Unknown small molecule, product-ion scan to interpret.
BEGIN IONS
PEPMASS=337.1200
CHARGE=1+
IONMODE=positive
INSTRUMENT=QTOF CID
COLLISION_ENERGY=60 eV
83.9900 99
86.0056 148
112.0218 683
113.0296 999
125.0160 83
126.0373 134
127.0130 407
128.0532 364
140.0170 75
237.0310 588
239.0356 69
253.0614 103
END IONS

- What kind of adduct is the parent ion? [M+H]+
- Give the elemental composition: C14H19F3N2O2S
- Which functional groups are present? amide; thiazole; trifluoromethyl
- Which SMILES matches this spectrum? CC(C)c1ncc(C(=O)N(CC(F)(F)F)C2CCCOC2)s1
